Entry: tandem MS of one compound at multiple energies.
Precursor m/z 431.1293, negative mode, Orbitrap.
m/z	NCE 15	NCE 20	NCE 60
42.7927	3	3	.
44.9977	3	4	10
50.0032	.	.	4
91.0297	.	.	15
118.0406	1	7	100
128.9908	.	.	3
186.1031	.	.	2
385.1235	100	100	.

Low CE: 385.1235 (C20H19ClFN4O-) most intense. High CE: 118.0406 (C6H4N3-) most intense.
{"adduct": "[M+HCOO]-", "fragments": "385.1235 C20H19ClFN4O-, 118.0406 C6H4N3-, 91.0297 C5H3N2-", "formula": "C20H20ClFN4O", "smiles": "CC(NC(=O)C1CCN(c2ccc(C#N)cn2)CC1)c1ccc(Cl)c(F)c1"}
